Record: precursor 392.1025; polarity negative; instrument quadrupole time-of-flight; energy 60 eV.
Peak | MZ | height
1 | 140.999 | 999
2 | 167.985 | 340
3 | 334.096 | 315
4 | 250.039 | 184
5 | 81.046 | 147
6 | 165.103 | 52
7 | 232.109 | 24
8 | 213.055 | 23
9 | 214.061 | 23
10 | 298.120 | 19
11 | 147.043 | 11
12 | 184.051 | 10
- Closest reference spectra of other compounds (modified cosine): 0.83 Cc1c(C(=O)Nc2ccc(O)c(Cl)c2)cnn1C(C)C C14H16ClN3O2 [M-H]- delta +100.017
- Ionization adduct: [M-H]-
- What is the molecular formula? C18H20ClN3O5
- Resolved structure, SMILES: Cc1c(C(=O)Nc2ccc(OCC(=O)O)c(Cl)c2)cnn1C1CCOCC1
